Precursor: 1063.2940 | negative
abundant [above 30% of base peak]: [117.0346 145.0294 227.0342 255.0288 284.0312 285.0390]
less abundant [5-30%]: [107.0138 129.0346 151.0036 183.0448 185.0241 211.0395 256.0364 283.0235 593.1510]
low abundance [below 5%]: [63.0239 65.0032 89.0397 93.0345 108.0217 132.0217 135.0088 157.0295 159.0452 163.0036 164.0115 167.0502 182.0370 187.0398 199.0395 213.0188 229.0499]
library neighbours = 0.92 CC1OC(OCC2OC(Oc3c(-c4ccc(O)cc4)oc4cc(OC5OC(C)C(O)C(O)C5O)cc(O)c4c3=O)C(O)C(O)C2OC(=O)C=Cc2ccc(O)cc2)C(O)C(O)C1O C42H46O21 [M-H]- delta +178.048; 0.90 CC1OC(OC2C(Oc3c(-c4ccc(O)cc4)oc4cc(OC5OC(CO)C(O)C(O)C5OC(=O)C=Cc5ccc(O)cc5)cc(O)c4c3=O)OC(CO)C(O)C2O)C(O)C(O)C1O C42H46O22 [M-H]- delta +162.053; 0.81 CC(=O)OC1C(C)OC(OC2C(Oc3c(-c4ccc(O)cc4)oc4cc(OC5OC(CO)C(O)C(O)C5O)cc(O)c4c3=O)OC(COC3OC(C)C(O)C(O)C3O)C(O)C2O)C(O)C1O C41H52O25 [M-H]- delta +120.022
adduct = [M-H]-
neutral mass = 1064.3009
formula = C48H56O27
class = Flavonoids / Flavonoid glycosides
np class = Shikimates and Phenylpropanoids; Flavonoids
groups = ester; phenol; alcohol; glycoside; benzene ring
smiles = CC1OC(OC2C(Oc3c(-c4ccc(O)cc4)oc4cc(OC5OC(CO)C(O)C(OC6OC(CO)C(O)C(O)C6O)C5OC(=O)C=Cc5ccc(O)cc5)cc(O)c4c3=O)OC(CO)C(O)C2O)C(O)C(O)C1O
instrument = Orbitrap ID-X, MSn scans merged into one pseudo-MS2
collision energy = stepped or merged NCE 20/30/40/60
